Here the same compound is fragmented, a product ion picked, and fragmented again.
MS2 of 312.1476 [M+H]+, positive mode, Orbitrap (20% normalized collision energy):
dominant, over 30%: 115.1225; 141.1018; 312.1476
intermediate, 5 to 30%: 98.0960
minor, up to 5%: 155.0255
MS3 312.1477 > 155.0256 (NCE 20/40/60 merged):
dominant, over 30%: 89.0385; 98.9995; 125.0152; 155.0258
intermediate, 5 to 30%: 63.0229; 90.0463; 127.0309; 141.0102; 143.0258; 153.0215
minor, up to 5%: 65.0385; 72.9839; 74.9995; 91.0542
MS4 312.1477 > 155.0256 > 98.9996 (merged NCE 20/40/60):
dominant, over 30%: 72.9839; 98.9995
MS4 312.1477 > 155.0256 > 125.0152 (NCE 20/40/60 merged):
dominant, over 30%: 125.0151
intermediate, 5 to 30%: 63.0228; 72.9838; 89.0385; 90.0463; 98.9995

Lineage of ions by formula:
C15H23ClN3O2+ -(C7H15N3O)-> C8H8ClO+ -(C3H4O)-> C5H4Cl+
C15H23ClN3O2+ -(C7H15N3O)-> C8H8ClO+ -(CH2O)-> C7H6Cl+
{"formula": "C15H22ClN3O2", "smiles": "COc1cc(Cl)ccc1CNC(=O)NCC1CCCN1C"}
